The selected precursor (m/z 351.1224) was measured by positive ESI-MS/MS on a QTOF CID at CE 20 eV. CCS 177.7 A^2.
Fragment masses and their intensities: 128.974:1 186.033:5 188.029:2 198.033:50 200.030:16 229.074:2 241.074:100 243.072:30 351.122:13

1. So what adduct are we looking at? [M+H]+
2. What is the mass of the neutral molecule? 350.1146
3. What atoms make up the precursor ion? C16H20ClN4O3+
4. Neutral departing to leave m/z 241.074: C5H6N2O
5. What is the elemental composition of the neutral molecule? C16H19ClN4O3
6. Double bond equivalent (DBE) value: 9
7. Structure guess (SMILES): O=C(c1ccoc1Cl)N1CCCN(Cc2noc(C3CC3)n2)CC1
